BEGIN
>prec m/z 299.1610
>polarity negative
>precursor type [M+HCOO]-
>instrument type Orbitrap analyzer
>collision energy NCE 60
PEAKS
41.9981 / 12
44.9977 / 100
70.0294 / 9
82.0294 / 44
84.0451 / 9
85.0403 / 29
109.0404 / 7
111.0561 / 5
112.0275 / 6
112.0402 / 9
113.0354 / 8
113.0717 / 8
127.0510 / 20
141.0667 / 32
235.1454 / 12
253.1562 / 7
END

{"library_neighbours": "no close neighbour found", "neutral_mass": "254.1630", "formula": "C13H22N2O3", "diagnostic_ions": "41.9981 = cyanate", "groups": "amide; lactam; alcohol", "smiles": "CC1CCCC(O)(CNC(=O)C2CCC(=O)N2)C1"}
